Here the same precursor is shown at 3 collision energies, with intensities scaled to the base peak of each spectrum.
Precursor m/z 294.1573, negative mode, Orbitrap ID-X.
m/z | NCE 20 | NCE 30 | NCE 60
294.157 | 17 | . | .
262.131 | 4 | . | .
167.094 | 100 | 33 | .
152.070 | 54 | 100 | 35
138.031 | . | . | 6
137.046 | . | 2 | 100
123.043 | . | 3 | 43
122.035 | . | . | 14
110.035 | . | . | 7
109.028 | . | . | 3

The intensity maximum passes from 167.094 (C7H11N4O-) at low energy to 137.046 (C5H5N4O-) at high energy.
Which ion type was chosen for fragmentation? [M-H]-. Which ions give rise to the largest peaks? 167.094 C7H11N4O-, 152.070 C6H8N4O-, 137.046 C5H5N4O-, 123.043 C5H5N3O-, 122.035 C5H4N3O-. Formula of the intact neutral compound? C13H21N5O3. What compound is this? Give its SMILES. COc1ncnc(N(C)C)c1NC(=O)NC1(C)CCOC1.
